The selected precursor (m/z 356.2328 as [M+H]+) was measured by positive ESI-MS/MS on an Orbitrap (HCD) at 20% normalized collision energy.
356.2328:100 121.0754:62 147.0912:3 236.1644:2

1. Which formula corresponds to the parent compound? C21H29N3O2
2. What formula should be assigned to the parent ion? C21H30N3O2+
3. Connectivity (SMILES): CCCc1ccc(OCC(O)CN2CCN(c3ccccn3)CC2)cc1
